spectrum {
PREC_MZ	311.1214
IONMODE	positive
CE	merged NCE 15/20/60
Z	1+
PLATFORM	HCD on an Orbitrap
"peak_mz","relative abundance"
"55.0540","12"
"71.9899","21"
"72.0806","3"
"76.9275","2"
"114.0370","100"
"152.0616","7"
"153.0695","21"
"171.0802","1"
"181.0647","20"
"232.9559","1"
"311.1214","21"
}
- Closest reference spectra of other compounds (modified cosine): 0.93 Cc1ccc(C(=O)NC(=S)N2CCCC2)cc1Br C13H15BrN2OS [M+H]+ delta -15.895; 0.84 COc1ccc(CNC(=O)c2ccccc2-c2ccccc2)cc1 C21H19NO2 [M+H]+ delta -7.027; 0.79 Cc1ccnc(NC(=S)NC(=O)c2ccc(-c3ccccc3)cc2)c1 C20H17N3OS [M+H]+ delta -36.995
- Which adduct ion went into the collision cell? [M+H]+
- Determine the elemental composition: C18H18N2OS
- Exercise: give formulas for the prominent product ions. 181.0647 C13H9O+; 153.0695 C12H9+; 114.0370 C5H8NS+; 71.9899 C2H2NS+; 55.0540 C4H7+
- RDBE: 11
- Report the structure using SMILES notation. O=C(NC(=S)N1CCCC1)c1ccc(-c2ccccc2)cc1
